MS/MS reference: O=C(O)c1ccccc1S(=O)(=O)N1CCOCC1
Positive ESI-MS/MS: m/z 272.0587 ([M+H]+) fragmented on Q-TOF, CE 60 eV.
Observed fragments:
65.040	23
70.064	6	C4H8N+
76.031	7	C6H4+
77.039	100	C6H5+
86.061	5	C4H8NO+
91.054	11
92.025	10	C6H4O+
92.050	4
93.034	29	C6H5O+
94.993	5
102.034	28
104.024	5
105.035	18	C7H5O+
115.055	11
117.055	6
118.065	4
121.029	5	C7H5O2+
121.032	6
128.051	5
